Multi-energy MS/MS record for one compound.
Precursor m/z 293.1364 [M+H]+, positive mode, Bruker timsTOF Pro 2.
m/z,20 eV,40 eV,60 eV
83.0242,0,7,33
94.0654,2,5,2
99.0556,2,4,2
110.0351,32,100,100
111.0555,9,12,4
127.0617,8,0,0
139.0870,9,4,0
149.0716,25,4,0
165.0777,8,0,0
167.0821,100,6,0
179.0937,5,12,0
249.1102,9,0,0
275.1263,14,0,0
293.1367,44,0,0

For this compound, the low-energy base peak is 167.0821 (C8H11N2O2+) and the high-energy base peak is 110.0351 (C4H4N3O+).
1. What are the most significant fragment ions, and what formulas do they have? 275.1263 C12H15N6O2+, 179.0937 C8H11N4O+, 167.0821 C8H11N2O2+, 149.0716 C8H9N2O+, 111.0555 C5H7N2O+, 110.0351 C4H4N3O+, 83.0242 C3H3N2O+
2. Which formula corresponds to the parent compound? C12H16N6O3
3. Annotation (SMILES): Cn1cc(OC2COCC2NC(=O)c2cnn(C)n2)cn1
